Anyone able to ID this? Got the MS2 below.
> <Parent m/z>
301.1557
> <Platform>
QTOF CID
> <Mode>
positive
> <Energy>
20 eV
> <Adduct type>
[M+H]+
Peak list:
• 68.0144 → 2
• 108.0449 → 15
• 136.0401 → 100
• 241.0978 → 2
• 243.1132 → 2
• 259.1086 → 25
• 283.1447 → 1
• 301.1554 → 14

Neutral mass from [M+H]+: 301.1557 - 1.0073 = 300.1484 Da.
At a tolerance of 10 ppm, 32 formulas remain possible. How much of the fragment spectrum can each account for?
C10H20N8OS +1.2 ppm, 99%
C17H20N2O3 +3.4 ppm, 99%
C12H21ClN6O +6.3 ppm, 99%
C11H21N6O2P +6.9 ppm, 99%
Coverage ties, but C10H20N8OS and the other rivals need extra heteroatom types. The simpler C17H20N2O3 is right (+3.4 ppm; RDBE 9).
Product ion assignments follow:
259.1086 C14H15N2O3+, loss of propene (C3H6)
136.0401 C7H6NO2+, loss of C10H15NO
108.0449 C6H6NO+, loss of C11H15NO2
Q: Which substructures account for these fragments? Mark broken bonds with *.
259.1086 *c1nocc1C(=O)Nc1cc(C(C)C)c(O)cc1C
136.0401 *C(=O)c1conc1C1CC1
108.0449 *c1conc1C1CC1
ID: Cc1cc(O)c(C(C)C)cc1NC(=O)c1conc1C1CC1  FORMULA: C17H20N2O3
